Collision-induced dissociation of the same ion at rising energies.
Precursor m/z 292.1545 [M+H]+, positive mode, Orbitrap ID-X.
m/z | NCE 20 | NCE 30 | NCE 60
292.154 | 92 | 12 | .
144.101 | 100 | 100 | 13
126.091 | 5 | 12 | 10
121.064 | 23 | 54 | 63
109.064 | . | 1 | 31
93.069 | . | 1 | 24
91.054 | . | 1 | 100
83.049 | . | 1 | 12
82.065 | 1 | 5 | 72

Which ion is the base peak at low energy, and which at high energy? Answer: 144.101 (C7H14NO2+) and 91.054 (C7H7+), respectively.
Fragments	144.101 C7H14NO2+, 126.091 C7H12NO+, 121.064 C8H9O+, 109.064 C7H9O+, 93.069 C7H9+, 91.054 C7H7+, 83.049 C5H7O+, 82.065 C5H8N+
Formula	C16H21NO4
Smiles	COc1ccccc1CC(=O)N1CCC(CC(=O)O)CC1
